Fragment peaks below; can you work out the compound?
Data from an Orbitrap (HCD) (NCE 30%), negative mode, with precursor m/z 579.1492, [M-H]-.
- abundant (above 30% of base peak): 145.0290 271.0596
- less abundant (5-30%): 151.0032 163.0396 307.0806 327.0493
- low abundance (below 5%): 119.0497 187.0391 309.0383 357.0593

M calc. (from [M-H]-): 579.1492 + 1.0073 = 580.1565 Da
Against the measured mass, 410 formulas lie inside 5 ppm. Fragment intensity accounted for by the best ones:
C29H31F3O5S2 0.0 ppm, 100%
C23H25FN6O11 -0.1 ppm, 100%
C27H28N6O5S2 +0.4 ppm, 100%
C27H20N10O6 -0.4 ppm, 100%
C30H28O12 -2.8 ppm, 100%
Rather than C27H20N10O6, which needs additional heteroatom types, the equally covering C30H28O12 is selected (-2.8 ppm, RDBE 17).
Going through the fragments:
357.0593 C18H13O8-, loss of C12H14O4
327.0493 C17H11O7-, loss of C13H16O5
307.0806 C15H15O7-, loss of C15H12O5
271.0596 C15H11O5-, loss of C15H16O7
163.0396 C9H7O3-, loss of C21H20O9; coumarate
151.0032 C7H3O4-, loss of C23H24O8
145.0290 C9H5O2-, loss of C21H22O10
Putative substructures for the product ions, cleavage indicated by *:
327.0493 *OC(Oc1cc(O)c2c(c1)OC(c1ccc(O)cc1)CC2=O)C(*)O
307.0806 *C1OC(CO)C(O)C(OC(=O)C=Cc2ccc(O)cc2)C1O
271.0596 *Oc1cc(O)c2c(c1)OC(c1ccc(O)cc1)CC2=O
163.0396 *OC(=O)C=Cc1ccc(O)cc1
Biosynthetic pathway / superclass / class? Shikimates and Phenylpropanoids / Flavonoids
Source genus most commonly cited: Mabea
Spectrum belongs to 7-[3-O-(4-Hydroxycinnamoyl)-beta-D-glucopyranosyloxy]-4',5-dihydroxyflavanone (C30H28O12); structure given as O=C(C=Cc1ccc(O)cc1)OC1C(O)C(CO)OC(Oc2cc(O)c3c(c2)OC(c2ccc(O)cc2)CC3=O)C1O.
Without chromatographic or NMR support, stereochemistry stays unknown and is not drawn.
